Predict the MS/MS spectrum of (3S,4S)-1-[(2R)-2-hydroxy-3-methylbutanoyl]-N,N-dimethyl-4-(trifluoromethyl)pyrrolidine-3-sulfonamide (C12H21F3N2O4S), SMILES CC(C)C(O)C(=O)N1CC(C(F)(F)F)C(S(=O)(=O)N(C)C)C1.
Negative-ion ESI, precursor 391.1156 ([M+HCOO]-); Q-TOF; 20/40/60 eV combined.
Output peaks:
s, > 30 %: [108.0124,345.1102,391.1150]
m, 5–30 %: [236.0907]
w, ≤ 5 %: [80.9654,128.0736,216.0807]
Collision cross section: 176.6
